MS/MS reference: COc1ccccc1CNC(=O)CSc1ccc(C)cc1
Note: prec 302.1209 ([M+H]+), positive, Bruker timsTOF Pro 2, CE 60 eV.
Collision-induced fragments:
major (>30%) at m/z 91.054 [C7H7+].
moderate (5-30%) at m/z 65.039 [C5H5+].
minor (<5%) at m/z 93.070 [C7H9+].
Ion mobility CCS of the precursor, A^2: 167.5
